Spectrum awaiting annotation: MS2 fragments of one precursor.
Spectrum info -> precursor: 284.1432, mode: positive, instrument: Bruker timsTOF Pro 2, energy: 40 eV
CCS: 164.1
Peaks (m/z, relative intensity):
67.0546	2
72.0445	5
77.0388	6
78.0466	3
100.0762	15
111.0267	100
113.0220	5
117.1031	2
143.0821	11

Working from [M+H]+: M = 284.1432 - 1.0073 = 283.1359 Da.
Note: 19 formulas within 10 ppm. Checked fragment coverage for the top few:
C13H21N3O2S +1.7 ppm, 97%
C10H22FN3O3S -2.4 ppm, 25%
C18H18FNO -4.7 ppm, 21%
C10H19F2N3O4 +5.5 ppm, 25%
C13H18FN3O3 +9.5 ppm, 29%
The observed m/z 111.0267 matches C6H7S+, which is contained in C13H21N3O2S and absent from C13H18FN3O3.
Formula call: C13H21N3O2S | +1.7 ppm | RDBE 5
Major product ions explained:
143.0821 C6H11N2O2+, loss of C7H11NS
111.0267 C6H7S+, loss of C7H15N3O2
100.0762 C5H10NO+, loss of C8H12N2OS
72.0445 C3H6NO+, loss of C10H16N2OS
Which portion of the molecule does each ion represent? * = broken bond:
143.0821 *C(=O)NCCC(=O)N(C)C
111.0267 *Cc1ccc(C)s1
100.0762 *CCC(=O)N(C)C
72.0445 *C(=O)N(C)C
Record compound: N,N-dimethyl-3-({methyl[(5-methylthiophen-2-yl)methyl]carbamoyl}amino)propanamide [C13H21N3O2S] Cc1ccc(CN(C)C(=O)NCCC(=O)N(C)C)s1
